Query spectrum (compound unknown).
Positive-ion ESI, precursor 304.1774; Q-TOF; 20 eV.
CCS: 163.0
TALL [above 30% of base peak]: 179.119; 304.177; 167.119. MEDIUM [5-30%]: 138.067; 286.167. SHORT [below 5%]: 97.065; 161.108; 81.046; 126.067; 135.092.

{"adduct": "[M+H]+", "formula": "C15H21N5O2", "name": "N-{[(2R,3S)-2-(1-methyl-1H-pyrazol-5-yl)oxan-3-yl]methyl}-2-(1H-pyrazol-1-yl)acetamide", "smiles": "O=C(Cn1cccn1)NCC1CCCOC1c1ccnn1C"}
